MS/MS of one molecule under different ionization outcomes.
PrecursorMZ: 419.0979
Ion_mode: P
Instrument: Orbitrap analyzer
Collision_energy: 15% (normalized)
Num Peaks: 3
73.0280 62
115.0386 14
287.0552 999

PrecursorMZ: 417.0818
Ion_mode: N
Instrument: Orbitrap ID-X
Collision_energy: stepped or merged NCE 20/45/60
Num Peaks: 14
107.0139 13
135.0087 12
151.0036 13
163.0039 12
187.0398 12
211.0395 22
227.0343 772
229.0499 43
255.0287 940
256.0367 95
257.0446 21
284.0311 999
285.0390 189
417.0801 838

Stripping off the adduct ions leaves 418.0906 from 419.0979 as [M+H]+, 418.0891 from 417.0818 as [M-H]-.
formula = C20H18O10
fragments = from the [M-H]- precursor, 285.0390 C15H9O6-; 284.0311 C15H8O6-; 256.0367 C14H8O5-; 255.0287 C14H7O5-
class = Flavonoid glycosides
np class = Shikimates and Phenylpropanoids / Flavonoids
smiles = O=c1c(OC2OCC(O)C(O)C2O)c(-c2ccc(O)cc2)oc2cc(O)cc(O)c12
reported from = Rosa gallica, Rosa chinensis
